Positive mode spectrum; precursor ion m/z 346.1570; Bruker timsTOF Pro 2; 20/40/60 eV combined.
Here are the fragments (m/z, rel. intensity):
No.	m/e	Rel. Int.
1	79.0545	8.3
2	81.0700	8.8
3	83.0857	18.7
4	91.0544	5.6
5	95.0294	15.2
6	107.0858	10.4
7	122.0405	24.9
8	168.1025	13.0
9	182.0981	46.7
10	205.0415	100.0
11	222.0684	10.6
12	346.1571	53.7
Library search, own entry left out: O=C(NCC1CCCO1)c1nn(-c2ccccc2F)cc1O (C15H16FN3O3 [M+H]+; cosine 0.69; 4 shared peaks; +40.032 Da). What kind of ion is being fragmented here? [M+H]+. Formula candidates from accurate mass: C18H20FN3O3 (+2.5 ppm), C13H21ClFN7O (+5.0 ppm), C13H20F5N3O2 (+6.2 ppm); 58 CHNOPSFCl formulas within 10 ppm. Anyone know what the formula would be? C18H20FN3O3. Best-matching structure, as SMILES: CC1CC2(CO1)CC(NC(=O)c1nn(-c3ccc(F)cc3)cc1O)C2.
